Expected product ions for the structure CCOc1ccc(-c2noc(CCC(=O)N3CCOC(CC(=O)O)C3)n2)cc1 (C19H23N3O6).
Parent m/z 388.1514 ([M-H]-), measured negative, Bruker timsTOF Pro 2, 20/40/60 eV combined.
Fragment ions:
Large: m/z 261.0885	388.1517 [C19H22N3O6-]
Medium: m/z 110.0611 [C6H8NO-]	118.0295 [C7H4NO-]	144.0668 [C6H10NO3-]	213.0662 [C12H9N2O2-]	304.1317 [C15H18N3O4-]	344.1623 [C18H22N3O4-]
